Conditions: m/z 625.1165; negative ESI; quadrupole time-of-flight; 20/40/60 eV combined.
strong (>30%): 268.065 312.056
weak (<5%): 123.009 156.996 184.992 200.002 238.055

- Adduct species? [2M-H]-
- Formula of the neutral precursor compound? C13H15NO6S
- Fragment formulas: 312.056 C13H14NO6S-, 268.065 C12H14NO4S-, 238.055 C11H12NO3S-
- Which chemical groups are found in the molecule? carboxylic acid; sulfonamide; benzene ring; piperidine
- Which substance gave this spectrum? 1-(1,3-dioxaindane-4-sulfonyl)piperidine-3-carboxylic acid
- Top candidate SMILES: O=C(O)C1CCCN(S(=O)(=O)c2cccc3c2OCO3)C1
